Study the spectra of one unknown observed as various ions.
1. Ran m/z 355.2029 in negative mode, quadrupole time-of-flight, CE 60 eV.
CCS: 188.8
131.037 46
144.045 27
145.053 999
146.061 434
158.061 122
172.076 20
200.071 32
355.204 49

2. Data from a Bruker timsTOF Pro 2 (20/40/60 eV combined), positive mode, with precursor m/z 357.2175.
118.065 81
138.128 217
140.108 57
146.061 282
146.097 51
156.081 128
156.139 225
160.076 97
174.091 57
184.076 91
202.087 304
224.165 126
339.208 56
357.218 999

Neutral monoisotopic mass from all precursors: 356.2102 from 355.2029 as [M-H]-, 356.2102 from 357.2175 as [M+H]+.
Question: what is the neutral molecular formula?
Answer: C21H28N2O3
Question: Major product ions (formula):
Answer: from the [M+H]+ precursor, 202.087 C12H12NO2+, 156.139 C9H18NO+, 156.081 C11H10N+, 146.061 C9H8NO+, 138.128 C9H16N+
Question: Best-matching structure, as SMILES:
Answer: CC1(C)CN(C(=O)CCCc2ccc3c(c2)CC(=O)N3)C2CCCC2O1
